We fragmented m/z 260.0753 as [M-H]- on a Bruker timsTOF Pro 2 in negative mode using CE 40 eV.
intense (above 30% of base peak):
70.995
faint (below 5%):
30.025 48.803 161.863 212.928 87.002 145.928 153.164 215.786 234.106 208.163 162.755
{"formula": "C14H15NO2S", "precursor_ion": "C14H14NO2S-", "groups": "carboxylic acid; benzene ring; thiazole", "smiles": "Cc1nc(C(C)(C)c2ccccc2)sc1C(=O)O"}
